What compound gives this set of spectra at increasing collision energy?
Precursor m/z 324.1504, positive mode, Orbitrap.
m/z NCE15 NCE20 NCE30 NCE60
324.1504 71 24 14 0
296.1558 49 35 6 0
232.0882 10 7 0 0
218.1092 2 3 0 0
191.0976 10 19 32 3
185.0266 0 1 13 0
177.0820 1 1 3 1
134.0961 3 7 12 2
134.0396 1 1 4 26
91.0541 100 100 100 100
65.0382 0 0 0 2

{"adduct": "[M+H]+", "fragments": "296.1558 C18H19FN3+, 232.0882 C12H11FN3O+, 191.0976 C11H12FN2+, 185.0266 C11H4FNO+, 134.0961 C9H12N+, 134.0396 C8H5FN+, 91.0541 C7H7+", "formula": "C19H18FN3O", "smiles": "N#Cc1ccc(CN2CCN(Cc3ccccc3)C(=O)C2)c(F)c1"}
